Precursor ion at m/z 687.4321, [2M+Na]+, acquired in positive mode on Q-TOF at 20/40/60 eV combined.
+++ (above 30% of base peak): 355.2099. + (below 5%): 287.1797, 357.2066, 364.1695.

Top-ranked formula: C18H28N4O2. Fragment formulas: 355.2099 C18H28N4NaO2+.
